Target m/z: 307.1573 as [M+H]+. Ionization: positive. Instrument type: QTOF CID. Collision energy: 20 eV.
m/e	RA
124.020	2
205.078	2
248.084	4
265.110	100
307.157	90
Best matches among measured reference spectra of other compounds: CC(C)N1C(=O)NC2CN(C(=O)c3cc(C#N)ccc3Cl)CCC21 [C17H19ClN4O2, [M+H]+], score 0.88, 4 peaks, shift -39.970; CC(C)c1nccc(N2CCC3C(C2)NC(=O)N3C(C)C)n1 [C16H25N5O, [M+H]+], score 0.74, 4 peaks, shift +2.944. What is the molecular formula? C15H19FN4O2. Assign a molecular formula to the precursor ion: C15H20FN4O2+. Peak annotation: 265.110 C12H14FN4O2+; 248.084 C12H11FN3O2+. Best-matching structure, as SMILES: CC(C)N1C(=O)NC2CN(C(=O)c3ccncc3F)CCC21. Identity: (3aR,7aS)-5-(3-fluoropyridine-4-carbonyl)-1-(propan-2-yl)-octahydro-1H-imidazo[4,5-c]pyridin-2-one.
